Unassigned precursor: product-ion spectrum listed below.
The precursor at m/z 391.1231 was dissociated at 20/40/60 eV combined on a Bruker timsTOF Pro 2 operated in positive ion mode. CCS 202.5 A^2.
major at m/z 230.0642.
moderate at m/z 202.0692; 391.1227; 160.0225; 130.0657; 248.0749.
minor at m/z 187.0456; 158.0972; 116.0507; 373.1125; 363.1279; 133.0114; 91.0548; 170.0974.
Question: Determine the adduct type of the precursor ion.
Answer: [M+H]+
Question: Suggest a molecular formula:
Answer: C21H18N4O2S
Question: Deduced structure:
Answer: c1sc(-c2ccc(C(C)C)cc2)nc1C(=O)Nc1cccc(-c2nnco2)c1
